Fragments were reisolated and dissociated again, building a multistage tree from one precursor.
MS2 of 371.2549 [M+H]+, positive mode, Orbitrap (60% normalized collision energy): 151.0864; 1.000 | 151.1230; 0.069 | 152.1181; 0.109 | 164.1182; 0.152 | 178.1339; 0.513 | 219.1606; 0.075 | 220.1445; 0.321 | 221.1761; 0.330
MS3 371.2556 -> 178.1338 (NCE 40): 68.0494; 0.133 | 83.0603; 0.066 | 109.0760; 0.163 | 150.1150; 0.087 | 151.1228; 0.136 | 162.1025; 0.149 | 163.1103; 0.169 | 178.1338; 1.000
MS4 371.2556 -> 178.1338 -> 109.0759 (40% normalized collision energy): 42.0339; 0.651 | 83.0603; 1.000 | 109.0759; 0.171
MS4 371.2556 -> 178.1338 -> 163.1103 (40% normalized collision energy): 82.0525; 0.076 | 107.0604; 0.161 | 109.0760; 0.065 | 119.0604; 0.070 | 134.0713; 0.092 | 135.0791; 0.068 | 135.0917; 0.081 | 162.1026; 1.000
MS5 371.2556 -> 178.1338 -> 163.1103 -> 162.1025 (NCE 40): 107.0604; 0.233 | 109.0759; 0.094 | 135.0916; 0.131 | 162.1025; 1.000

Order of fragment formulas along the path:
C20H31N6O+ -(C10H15N3O)-> C10H16N3+ -(C4H7N)-> C6H9N2+
C20H31N6O+ -(C10H15N3O)-> C10H16N3+ -(CH3)-> C9H13N3+ -(H)-> C9H12N3+
What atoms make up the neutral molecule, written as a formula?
C20H30N6O
Propose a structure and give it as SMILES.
Cc1cc(N2CCN(C(=O)c3cn[nH]c3C(C)(C)C)CC2)nc(C(C)C)n1
